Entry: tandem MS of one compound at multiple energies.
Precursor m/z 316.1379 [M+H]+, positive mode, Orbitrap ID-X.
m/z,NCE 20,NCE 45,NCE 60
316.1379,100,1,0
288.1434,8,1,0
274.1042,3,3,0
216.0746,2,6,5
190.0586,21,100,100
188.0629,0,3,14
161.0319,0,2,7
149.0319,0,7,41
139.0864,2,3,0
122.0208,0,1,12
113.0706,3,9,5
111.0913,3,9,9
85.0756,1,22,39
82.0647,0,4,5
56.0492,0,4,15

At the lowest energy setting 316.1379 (C13H17F3N5O+) is the base peak; at the highest, 190.0586 (C7H7F3N3+) is.
Product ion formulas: 190.0586 C7H7F3N3+, 149.0319 C5H4F3N2+, 85.0756 C4H9N2+, 56.0492 C3H6N+
Top-ranked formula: C13H16F3N5O
Structure, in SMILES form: Cc1nc(N2CC(N3CCNC(=O)C3)C2)cc(C(F)(F)F)n1
